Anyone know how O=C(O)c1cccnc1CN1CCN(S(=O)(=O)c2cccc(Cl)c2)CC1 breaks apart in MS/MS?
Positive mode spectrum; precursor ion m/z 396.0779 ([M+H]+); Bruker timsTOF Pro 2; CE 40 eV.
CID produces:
mz,intensity
85.077,100
93.058,69
97.077,31
136.040,54
137.047,68
161.071,16
165.066,21
179.082,40
191.082,26
206.093,17
273.046,89
396.079,19
Collision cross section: 193.1
